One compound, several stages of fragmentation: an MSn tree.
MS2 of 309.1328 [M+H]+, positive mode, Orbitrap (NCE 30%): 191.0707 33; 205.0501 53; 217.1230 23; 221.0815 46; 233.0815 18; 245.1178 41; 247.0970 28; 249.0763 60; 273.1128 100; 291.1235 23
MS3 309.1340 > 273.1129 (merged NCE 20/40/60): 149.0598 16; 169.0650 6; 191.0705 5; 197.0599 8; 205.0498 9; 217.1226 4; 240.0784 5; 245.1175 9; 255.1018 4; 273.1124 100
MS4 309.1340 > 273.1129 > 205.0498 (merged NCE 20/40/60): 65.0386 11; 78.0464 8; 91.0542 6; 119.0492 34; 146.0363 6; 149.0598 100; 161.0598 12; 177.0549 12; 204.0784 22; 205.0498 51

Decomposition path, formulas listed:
C16H21O6+ -(H4O2)-> C16H17O4+ -(C5H8)-> C11H9O4+
Which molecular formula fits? C16H20O6. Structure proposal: COc1cc(OC)c2c(=O)oc(CC(O)CC(C)O)cc2c1.
